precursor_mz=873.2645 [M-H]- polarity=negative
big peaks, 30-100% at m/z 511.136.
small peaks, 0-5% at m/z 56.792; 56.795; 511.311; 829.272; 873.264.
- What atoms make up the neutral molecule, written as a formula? C47H44ClFN6O6S
- Based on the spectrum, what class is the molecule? Phenylpropanoids and polyketides > Phenylpropanoic acids
- Write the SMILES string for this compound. COc1ccccc1-c1nccc(COc2ccccc2CC(Oc2ncnc3sc(-c4ccc(F)cc4)c(-c4ccc(OCCN5CCN(C)CC5)c(Cl)c4C)c23)C(=O)O)n1
- Which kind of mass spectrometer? Orbitrap ID-X
- Which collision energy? NCE 15
